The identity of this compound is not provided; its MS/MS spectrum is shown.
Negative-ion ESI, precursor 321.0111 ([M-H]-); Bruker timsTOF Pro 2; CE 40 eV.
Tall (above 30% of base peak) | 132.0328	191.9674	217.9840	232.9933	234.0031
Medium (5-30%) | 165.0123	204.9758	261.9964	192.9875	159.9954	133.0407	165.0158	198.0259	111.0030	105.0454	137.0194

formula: C14H11ClN2O3S
smiles: CNC(=O)c1cnc(C=Cc2ccc(C(=O)O)cc2Cl)s1
